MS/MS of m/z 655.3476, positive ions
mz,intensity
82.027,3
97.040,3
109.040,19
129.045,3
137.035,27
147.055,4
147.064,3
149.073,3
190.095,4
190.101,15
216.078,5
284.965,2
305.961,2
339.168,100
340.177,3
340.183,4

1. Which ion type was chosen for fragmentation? [2M+Na]+
2. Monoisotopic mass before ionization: 316.1787
3. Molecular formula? C18H24N2O3
4. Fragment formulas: 339.168 C18H24N2NaO3+; 109.040 C5H5N2O+; 82.027 C2H5NNaO+
5. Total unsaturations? 8
6. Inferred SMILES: COc1cc(C(=O)N(C)C(C)CC#N)ccc1OC1CCCC1
7. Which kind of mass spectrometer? Bruker timsTOF Pro 2
8. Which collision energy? 60 eV
9. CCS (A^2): 262.7
